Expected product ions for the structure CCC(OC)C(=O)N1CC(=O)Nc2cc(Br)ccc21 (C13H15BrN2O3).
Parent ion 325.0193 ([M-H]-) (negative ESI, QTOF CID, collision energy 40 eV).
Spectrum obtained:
78.919 100 Br-
194.957 8 C7H4BrN2-
210.954 10 C7H4BrN2O-
222.954 22 C8H4BrN2O-
297.024 3
325.020 9 C13H14BrN2O3-
CCS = 165.3
